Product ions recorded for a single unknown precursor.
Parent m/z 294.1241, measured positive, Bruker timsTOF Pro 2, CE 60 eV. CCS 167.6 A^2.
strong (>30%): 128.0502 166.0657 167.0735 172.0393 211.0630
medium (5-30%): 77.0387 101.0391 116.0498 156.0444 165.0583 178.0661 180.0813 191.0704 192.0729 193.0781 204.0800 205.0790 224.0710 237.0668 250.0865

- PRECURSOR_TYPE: [M+H]+
- State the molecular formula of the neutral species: C17H15N3O2
- Propose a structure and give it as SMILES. Cc1nn(C)cc1C=Cc1ccc2cc(C(=O)O)ccc2n1
